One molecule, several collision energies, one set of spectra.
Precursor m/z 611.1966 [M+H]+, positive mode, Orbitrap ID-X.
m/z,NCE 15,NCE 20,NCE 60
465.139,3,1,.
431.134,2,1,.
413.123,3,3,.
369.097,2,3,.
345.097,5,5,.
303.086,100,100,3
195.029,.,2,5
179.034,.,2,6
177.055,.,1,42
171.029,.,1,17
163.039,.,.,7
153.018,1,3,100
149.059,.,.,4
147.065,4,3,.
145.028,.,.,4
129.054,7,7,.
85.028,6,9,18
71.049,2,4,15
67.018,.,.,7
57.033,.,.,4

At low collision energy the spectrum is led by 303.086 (C16H15O6+); at high energy, 153.018 (C7H5O4+) takes over.
fragments	303.086 C16H15O6+, 177.055 C10H9O3+, 171.029 C7H7O5+, 153.018 C7H5O4+, 85.028 C4H5O2+, 71.049 C4H7O+
formula	C28H34O15
smiles	COc1ccc(C2CC(=O)c3c(O)cc(OC4OC(COC5OC(C)C(O)C(O)C5O)C(O)C(O)C4O)cc3O2)cc1O
name	hesperidin
